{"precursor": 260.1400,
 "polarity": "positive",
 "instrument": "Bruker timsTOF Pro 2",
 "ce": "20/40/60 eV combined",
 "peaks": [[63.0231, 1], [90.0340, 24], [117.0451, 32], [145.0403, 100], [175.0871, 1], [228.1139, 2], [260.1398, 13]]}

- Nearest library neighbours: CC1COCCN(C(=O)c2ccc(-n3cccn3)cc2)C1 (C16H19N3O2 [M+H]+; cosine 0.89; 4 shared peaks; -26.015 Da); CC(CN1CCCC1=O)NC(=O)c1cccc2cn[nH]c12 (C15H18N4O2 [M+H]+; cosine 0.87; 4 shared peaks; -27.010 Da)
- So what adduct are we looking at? [M+H]+
- Which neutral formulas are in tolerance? C6H19ClFN7O (+1.4 ppm), C14H17N3O2 (+2.5 ppm), C7H14FN9O (+8.4 ppm); 12 CHNOPSFCl formulas within 10 ppm
- What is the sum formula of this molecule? C14H17N3O2
- What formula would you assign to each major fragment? 145.0403 C8H5N2O+; 117.0451 C7H5N2+; 90.0340 C6H4N+
- Tentative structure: COCCN(C(=O)c1cn2ccccc2n1)C1CC1
